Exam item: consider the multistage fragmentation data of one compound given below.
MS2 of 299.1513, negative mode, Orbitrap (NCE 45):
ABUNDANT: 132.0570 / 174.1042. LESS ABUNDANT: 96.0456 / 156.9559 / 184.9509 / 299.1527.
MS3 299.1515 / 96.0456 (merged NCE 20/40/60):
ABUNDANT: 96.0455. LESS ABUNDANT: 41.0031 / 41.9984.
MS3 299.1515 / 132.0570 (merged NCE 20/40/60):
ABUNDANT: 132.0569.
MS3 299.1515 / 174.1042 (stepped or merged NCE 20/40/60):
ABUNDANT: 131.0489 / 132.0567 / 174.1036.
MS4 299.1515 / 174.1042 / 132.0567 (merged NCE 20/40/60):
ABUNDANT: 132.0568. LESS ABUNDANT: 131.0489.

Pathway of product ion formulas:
C16H19N4O2-, minus C11H13N3O gives C5H6NO-
C16H19N4O2-, minus C9H13NO2 gives C7H6N3-
C16H19N4O2-, minus C6H7NO2 gives C10H12N3-, minus C3H6 gives C7H6N3-
ADDUCT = [M-H]-
FORMULA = C16H20N4O2
SMILES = CCCn1c(NC(=O)C2CCCC(=O)N2)nc2ccccc21
